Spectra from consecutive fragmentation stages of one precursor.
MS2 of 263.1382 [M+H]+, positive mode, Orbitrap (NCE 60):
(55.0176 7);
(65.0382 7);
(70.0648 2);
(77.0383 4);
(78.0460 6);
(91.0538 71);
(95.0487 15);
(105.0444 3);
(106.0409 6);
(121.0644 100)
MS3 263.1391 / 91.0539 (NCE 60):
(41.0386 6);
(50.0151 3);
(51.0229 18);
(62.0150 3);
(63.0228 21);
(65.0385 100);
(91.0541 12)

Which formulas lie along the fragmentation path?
C14H19N2O3+, minus C7H12N2O3 gives C7H7+
Best-fit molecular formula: C14H18N2O3
Annotation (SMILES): COc1cccc(CNC(=O)C2CCC(=O)NC2)c1
